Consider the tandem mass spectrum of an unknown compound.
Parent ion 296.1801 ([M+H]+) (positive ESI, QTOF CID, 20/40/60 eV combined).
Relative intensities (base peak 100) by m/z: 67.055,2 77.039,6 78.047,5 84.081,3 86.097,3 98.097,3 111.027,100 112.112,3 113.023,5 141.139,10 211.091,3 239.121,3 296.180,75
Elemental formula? C15H25N3OS
Give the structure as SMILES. Cc1ccc(CNC(=O)CN2CCN(C)C(C)(C)C2)s1
